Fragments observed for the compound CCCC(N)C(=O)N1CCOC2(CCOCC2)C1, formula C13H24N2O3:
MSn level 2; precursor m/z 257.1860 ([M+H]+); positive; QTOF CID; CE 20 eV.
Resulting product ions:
72.0811|0.37 (C4H10N+); 97.0651|0.05 (C6H9O+); 156.1013|0.03 (C8H14NO2+); 158.1181|1.00 (C8H16NO2+); 186.1127|0.23 (C9H16NO3+)
257.1863|0.51 (C13H25N2O3+)
Collision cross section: 163.3
